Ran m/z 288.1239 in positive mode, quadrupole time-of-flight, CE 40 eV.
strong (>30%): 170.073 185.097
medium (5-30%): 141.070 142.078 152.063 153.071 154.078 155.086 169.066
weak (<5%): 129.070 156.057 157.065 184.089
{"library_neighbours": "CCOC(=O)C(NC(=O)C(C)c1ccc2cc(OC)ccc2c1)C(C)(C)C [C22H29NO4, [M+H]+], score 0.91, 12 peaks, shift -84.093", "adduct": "[M+H]+", "candidate_formulas": "C9H23ClN3O3P (+0.2 ppm), C13H18FNO5 (-1.0 ppm), C16H17NO4 (+3.0 ppm), C8H21N3O6S (+5.3 ppm), C9H14FN7O3 (+8.4 ppm); 29 CHNOPSFCl formulas within 10 ppm", "formula": "C16H17NO4", "fragments": "185.097 C13H13O+, 170.073 C12H10O+, 153.071 C12H9+", "smiles": "COc1ccc2cc(C(C)C(=O)NCC(=O)O)ccc2c1", "name": "2-[(2S)-2-(6-methoxynaphthalen-2-yl)propanamido]acetic acid"}
